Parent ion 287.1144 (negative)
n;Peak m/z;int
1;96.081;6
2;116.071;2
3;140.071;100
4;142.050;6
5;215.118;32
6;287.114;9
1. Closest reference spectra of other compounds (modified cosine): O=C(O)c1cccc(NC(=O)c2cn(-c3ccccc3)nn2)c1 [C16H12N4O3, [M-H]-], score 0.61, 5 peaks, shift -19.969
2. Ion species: [M-H]-
3. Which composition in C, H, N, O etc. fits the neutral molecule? C14H16N4O3
4. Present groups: carboxylic acid, amide, benzene ring
5. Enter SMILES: CC(C)C(NC(=O)c1cn(-c2ccccc2)nn1)C(=O)O
6. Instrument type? Orbitrap ID-X
7. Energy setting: NCE 15%
